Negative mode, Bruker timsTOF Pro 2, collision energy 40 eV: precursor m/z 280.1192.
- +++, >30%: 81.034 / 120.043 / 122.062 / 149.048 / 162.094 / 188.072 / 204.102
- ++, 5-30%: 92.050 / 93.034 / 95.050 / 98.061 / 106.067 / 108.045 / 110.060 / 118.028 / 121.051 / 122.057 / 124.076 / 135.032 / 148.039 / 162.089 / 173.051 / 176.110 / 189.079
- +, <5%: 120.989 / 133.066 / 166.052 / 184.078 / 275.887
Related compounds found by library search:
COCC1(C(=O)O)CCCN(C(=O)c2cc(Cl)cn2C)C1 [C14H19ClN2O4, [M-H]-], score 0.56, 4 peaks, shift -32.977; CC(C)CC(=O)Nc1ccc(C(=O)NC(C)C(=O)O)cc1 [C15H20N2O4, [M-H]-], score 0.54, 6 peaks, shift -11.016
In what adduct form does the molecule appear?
[M-H]-
What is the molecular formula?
C14H19NO5
MS2 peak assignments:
204.102 C12H14NO2-; 188.072 C11H10NO2-; 149.048 C8H7NO2-; 122.062 C7H8NO-; 81.034 C5H5O-
Please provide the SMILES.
COC(C)(C)CC(=O)N1CCc2occc2C1C(=O)O
